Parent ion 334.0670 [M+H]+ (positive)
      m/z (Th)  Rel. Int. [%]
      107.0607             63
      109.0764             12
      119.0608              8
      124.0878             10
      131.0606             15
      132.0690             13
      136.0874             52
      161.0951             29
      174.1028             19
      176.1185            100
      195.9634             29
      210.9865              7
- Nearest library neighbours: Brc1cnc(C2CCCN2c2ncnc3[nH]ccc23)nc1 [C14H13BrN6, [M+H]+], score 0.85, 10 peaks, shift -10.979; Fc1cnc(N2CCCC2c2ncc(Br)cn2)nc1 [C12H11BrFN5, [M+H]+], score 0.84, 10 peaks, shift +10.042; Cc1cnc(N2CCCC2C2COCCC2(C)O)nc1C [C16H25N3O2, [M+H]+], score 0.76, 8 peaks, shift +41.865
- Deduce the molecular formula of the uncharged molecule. C14H16BrN5
- Structure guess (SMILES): Cc1cc(C)nc(N2CCCC2c2ncc(Br)cn2)n1
- Annotated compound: 2-[2-(5-bromopyrimidin-2-yl)pyrrolidin-1-yl]-4,6-dimethylpyrimidine
- Which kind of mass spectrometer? Bruker timsTOF Pro 2
- Energy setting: 60 eV
- CCS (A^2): 167.2
